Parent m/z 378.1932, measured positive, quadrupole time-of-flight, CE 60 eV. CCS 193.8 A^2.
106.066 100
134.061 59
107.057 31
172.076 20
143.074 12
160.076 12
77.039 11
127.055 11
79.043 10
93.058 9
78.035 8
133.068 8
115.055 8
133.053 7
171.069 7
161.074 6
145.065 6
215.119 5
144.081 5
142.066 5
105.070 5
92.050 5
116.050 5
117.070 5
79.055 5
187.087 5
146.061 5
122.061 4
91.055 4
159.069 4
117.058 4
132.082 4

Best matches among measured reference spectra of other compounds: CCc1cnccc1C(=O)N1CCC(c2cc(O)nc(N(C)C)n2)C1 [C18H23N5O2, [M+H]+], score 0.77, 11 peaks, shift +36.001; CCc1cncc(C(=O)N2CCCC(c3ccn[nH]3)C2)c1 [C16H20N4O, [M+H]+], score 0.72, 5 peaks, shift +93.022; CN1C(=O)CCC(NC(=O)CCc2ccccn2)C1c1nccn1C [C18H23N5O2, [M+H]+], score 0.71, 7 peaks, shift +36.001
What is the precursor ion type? [M+H]+
State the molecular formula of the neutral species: C21H23N5O2
What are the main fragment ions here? 172.076 C11H10NO+; 160.076 C10H10NO+; 134.061 C8H8NO+; 106.066 C7H8N+; 77.039 C6H5+
Any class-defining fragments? 77.039 = phenyl
How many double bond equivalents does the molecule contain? 13
Deduced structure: CCOc1ccc(-c2cn(C3CN(C(=O)CCc4cccnc4)C3)nn2)cc1
